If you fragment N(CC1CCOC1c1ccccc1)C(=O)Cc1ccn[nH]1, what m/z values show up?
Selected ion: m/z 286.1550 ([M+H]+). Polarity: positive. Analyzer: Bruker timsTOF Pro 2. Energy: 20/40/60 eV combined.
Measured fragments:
{"mzs": [81.045, 91.055, 109.040, 115.055, 117.070, 126.067, 127.055, 128.063, 138.067, 143.086, 161.097],
 "intensities": [72, 4, 100, 6, 3, 9, 4, 24, 52, 15, 4],
 "assignment": ["C4H5N2+", "C7H7+", "C5H5N2O+", "C9H7+", "C9H9+", "C5H8N3O+", "C10H7+", "C10H8+", "C6H8N3O+", "C11H11+", "C11H13O+"]}
